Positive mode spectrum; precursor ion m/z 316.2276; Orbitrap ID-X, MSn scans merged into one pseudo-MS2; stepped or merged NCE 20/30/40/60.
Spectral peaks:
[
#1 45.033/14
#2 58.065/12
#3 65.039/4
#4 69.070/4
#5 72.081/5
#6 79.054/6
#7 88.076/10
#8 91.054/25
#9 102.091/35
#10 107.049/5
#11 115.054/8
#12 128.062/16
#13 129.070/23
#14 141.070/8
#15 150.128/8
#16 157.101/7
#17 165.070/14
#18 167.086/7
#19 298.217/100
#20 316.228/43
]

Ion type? [M+H]+. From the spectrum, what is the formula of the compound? C20H29NO2. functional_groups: alcohol; tertiary amine; benzene ring; alkyne. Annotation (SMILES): CCN(CC#CCC(O)(c1ccccc1)C1CCCC1)CCO.
